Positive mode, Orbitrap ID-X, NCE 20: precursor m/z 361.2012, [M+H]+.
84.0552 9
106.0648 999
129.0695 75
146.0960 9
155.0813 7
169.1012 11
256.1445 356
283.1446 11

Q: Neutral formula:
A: C22H24N4O
Q: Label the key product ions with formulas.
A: 256.1445 C15H18N3O+, 129.0695 C10H9+, 106.0648 C7H8N+
Q: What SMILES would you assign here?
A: C1CC(C(=O)Nc2ccn(CCc3ccncc3)n2)(c2ccccc2C)C1
